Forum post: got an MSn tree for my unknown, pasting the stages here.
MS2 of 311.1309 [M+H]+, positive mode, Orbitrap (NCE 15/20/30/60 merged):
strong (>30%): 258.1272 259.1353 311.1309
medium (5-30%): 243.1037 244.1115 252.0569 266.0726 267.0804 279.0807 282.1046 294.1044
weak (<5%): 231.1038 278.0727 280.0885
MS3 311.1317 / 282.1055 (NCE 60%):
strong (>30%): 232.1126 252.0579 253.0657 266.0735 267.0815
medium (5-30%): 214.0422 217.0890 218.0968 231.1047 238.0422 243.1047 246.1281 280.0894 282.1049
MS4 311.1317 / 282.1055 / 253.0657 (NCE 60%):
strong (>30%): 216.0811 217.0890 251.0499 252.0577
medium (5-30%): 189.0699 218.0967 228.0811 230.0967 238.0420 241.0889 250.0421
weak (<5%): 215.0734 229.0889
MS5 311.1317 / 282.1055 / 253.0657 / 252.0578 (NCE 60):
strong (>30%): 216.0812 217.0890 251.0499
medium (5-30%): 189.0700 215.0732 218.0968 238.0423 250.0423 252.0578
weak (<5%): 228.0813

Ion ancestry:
C19H20ClN2+, minus CH3N gives C18H17ClN+, minus C2H5 gives C16H12ClN+, minus H gives C16H11ClN+
formula	C19H19ClN2
class	Organoheterocyclic compounds > Benzocycloheptapyridines
smiles	Clc1ccc2c(c1)CCc1cccnc1C2=C1CCNCC1
name	Desloratadine
